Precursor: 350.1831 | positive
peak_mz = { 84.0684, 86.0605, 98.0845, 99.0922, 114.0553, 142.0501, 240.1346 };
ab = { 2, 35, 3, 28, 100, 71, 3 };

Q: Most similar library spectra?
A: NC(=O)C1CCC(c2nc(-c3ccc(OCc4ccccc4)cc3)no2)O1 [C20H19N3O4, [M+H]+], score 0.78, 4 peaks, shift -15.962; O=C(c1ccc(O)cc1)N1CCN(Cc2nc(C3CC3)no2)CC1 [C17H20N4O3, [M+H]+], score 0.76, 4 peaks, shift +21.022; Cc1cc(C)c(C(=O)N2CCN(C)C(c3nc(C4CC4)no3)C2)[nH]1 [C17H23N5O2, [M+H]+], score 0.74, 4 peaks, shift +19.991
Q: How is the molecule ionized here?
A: [M+H]+
Q: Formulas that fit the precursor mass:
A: C19H22F3N3 (-2.2 ppm), C16H23N5O4 (+2.3 ppm), C14H28FN5S2 (-3.4 ppm), C16H31NO3S2 (+3.7 ppm), C16H23F4N3O (-5.4 ppm); 34 CHNOPSFCl formulas within 10 ppm
Q: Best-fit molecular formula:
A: C16H23N5O4
Q: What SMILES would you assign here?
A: CN1CCN(C(=O)CN2CCOCC2=O)CC1c1nc(C2CC2)no1
Q: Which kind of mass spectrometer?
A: Bruker timsTOF Pro 2
Q: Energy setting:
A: 40 eV
Q: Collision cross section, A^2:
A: 182.8
